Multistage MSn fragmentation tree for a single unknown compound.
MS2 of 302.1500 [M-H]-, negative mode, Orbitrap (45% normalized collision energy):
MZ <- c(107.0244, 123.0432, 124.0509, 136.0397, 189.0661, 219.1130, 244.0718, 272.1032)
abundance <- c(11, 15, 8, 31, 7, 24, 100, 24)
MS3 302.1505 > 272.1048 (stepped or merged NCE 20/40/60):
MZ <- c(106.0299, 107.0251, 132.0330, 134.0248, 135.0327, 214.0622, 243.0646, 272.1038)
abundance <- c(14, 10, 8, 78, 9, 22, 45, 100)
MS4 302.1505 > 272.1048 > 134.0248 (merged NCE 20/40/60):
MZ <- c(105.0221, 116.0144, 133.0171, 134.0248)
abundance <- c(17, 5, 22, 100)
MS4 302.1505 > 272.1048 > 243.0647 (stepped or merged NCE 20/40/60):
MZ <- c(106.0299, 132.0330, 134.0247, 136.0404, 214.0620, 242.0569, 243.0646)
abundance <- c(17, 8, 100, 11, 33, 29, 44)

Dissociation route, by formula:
C16H20N3O3- -(C2H6)-> C14H14N3O3- -(C2H5)-> C12H9N3O3-
Question: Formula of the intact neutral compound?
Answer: C16H21N3O3
Question: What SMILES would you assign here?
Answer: CCOc1ccc(CNc2nc(=O)cc(C)[nH]2)cc1OCC
